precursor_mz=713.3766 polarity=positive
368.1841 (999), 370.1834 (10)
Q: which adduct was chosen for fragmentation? [2M+Na]+. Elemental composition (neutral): C20H27NO4. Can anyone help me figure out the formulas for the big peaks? 368.1841 C20H27NNaO4+. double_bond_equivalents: 8. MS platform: Bruker timsTOF Pro 2. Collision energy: 40 eV. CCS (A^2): 265.7.
